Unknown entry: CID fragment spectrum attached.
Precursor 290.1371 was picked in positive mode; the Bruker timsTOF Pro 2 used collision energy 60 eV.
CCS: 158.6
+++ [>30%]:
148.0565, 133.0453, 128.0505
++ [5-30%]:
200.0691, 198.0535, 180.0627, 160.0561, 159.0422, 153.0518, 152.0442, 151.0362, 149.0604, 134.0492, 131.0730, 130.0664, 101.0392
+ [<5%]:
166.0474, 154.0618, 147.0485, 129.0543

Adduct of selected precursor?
[M+H]+
What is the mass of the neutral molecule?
289.1290
Assign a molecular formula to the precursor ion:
C14H19F3NO2+
Major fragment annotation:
200.0691 C10H9F3N+, 198.0535 C10H7F3N+, 133.0453 C9H6F+
Give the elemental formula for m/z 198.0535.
C10H7F3N+
Neutral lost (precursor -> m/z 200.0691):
C4H10O2
What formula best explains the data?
C14H18F3NO2
Compute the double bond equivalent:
5
Functional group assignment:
alcohol, tertiary amine, benzene ring, morpholine, trifluoromethyl
Which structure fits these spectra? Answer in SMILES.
OCCCN1CCOC(c2ccccc2C(F)(F)F)C1
Chemical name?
3-{2-[2-(trifluoromethyl)phenyl]morpholin-4-yl}propan-1-ol
